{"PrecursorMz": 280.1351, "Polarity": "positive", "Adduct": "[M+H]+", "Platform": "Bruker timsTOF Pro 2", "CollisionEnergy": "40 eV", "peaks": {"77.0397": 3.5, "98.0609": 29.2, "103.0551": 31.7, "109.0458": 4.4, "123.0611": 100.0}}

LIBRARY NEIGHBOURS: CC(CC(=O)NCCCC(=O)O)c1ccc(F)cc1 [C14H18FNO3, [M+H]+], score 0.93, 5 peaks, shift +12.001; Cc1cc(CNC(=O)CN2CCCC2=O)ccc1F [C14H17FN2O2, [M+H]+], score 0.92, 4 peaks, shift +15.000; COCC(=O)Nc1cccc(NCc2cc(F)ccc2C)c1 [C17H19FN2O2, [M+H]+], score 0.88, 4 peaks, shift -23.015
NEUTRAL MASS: 279.1271
CANDIDATE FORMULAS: C12H19F2NO4 (-1.4 ppm), C15H18FNO3 (+2.7 ppm), C9H19FN5O2P (+6.4 ppm), C18H17NO2 (+6.8 ppm), C10H18F5NO2 (+7.4 ppm); 18 CHNOPSFCl formulas within 10 ppm
FORMULA: C15H18FNO3
DIAGNOSTIC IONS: 109.0458 = fluorobenzyl
GROUPS: carboxylic acid, amide, benzene ring, aryl fluoride
NAME: (1s,3s)-3-[3-(4-fluorophenyl)butanamido]cyclobutane-1-carboxylic acid
SMILES: CC(CC(=O)NC1CC(C(=O)O)C1)c1ccc(F)cc1
